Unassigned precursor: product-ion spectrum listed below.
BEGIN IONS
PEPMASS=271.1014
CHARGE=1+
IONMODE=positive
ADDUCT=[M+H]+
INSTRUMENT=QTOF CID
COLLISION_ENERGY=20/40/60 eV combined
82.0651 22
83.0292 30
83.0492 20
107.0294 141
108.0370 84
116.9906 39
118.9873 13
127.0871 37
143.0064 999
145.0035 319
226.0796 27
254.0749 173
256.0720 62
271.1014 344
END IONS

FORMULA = C13H16ClFN2O
SMILES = Clc1ccc(CN2CC(C)C(C(N)=O)C2)c(F)c1
